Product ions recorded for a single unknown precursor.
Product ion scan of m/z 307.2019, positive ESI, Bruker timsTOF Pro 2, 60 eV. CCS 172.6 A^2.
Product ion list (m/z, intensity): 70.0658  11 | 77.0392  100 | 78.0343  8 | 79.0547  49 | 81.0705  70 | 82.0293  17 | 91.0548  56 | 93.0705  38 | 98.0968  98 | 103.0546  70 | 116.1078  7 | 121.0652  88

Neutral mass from [M+H]+: 307.2019 - 1.0073 = 306.1946 Da.
Within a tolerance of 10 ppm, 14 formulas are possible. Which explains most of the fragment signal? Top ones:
C17H26N2O3 +0.9 ppm, 98%
C11H27N6O2P +4.3 ppm, 62%
C15H23FN6 -7.2 ppm, 80%
C13H22N8O +9.7 ppm, 98%
C13H22N8O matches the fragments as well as C17H26N2O3; still, the formula is C17H26N2O3 (+0.9 ppm, RDBE 6).
Product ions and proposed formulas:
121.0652 C8H9O+, loss of C9H18N2O2
103.0546 C8H7+, loss of C9H20N2O3
98.0968 C6H12N+, loss of C11H15NO3
81.0705 C6H9+, loss of C11H18N2O3
77.0392 C6H5+, loss of C11H22N2O3; phenyl
Verdict: CCOc1ccc(CCNC(=O)N2CC(O)CCC2C)cc1 (formula C17H26N2O3).
